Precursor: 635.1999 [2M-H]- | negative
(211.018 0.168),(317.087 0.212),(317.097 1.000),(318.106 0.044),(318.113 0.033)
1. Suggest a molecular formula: C16H18N2O3S
2. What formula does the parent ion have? C32H35N4O6S2-
3. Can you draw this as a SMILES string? Cc1ccccc1CC(=O)NCc1ccc(S(N)(=O)=O)cc1
4. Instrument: Bruker timsTOF Pro 2
5. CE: stepped 20/40/60 eV
6. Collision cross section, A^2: 244.8
